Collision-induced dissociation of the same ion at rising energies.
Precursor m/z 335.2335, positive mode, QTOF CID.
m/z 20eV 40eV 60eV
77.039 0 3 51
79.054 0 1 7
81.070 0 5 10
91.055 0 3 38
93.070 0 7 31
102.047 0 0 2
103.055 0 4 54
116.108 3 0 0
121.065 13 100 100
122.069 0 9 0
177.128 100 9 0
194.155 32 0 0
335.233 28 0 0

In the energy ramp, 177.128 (C12H17O+) starts as the base peak and 121.065 (C8H9O+) ends as it.
- What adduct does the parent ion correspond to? [M+H]+
- Which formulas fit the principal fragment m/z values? 194.155 C12H20NO+; 177.128 C12H17O+; 121.065 C8H9O+; 103.055 C8H7+; 93.070 C7H9+; 91.055 C7H7+; 77.039 C6H5+
- What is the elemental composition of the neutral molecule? C19H30N2O3
- Connectivity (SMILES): CC(C)COc1ccc(CCNC(=O)NC2CCC(O)CC2)cc1
